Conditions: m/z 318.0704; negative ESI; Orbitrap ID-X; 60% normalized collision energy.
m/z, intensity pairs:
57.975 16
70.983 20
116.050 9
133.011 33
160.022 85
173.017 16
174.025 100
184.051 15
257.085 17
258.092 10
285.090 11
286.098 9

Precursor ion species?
[M-H]-
Computed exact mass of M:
319.0779
Looking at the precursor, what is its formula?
C18H12N3OS-
Dominant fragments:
160.022 C9H6NS-
The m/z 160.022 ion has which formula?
C9H6NS-
What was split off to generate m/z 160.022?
C9H6N2O
What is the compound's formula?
C18H13N3OS
Rings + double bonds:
14
Does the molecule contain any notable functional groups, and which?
benzene ring; pyrazole; thiazole
Output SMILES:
c1cccc(-c2cc(=O)n(-c3nc(-c4ccccc4)cs3)[nH]2)c1
